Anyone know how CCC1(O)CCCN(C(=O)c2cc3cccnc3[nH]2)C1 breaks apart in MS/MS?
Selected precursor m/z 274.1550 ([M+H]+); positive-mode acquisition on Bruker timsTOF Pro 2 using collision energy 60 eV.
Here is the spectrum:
# ProductMz,abundance,assignment
90.0344,45,
117.0453,100,C7H5N2+
145.0403,29,C8H5N2O+
CCS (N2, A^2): 165.1
